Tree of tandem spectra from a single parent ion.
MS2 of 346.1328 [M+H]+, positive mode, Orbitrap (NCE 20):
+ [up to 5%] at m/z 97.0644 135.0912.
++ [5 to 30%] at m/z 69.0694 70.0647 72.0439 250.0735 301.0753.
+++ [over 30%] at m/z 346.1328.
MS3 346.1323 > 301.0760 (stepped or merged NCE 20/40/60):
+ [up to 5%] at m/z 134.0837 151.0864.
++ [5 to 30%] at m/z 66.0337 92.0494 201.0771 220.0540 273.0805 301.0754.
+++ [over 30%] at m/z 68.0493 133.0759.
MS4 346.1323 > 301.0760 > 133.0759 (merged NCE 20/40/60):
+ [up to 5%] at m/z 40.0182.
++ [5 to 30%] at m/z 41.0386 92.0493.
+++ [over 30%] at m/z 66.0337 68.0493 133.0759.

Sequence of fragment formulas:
C16H20N5O2S+ -(C2H7N)-> C14H13N4O2S+ -(C6H4N2O2S)-> C8H9N2+
formula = C16H19N5O2S
smiles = Cc1cc(C(=O)Nc2nc(C)c(C(=O)N(C)C)s2)nc(C2CC2)n1
